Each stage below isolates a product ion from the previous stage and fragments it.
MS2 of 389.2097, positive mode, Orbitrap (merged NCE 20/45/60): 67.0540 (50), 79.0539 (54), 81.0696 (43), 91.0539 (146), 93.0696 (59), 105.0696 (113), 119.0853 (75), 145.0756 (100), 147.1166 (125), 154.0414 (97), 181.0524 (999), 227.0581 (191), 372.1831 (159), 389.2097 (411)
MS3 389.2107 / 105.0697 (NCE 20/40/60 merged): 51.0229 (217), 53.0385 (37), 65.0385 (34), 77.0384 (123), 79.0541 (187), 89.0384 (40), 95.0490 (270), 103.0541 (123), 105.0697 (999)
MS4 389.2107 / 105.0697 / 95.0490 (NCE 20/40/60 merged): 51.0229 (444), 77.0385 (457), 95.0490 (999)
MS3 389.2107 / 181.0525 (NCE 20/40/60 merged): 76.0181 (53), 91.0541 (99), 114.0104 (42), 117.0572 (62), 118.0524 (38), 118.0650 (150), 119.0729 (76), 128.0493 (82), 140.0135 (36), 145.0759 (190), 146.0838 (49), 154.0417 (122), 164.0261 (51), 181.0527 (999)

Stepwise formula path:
C21H30ClN4O+, minus C13H21ClN4O gives C8H9+
C21H30ClN4O+, minus C12H20N2O gives C9H10ClN2+
ADDUCT: [M+H]+
FORMULA: C21H29ClN4O
SMILES: O=C(c1ccc(Cl)c(N2CCCC2)n1)N1CCCCC12CC1CCC(C2)N1
